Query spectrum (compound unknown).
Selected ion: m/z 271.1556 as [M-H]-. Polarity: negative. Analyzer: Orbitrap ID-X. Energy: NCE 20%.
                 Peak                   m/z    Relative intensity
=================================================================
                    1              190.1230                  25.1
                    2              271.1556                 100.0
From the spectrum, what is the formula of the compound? C15H20N4O. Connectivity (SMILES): CN(Cc1ncn[nH]1)C(=O)c1ccccc1C(C)(C)C.
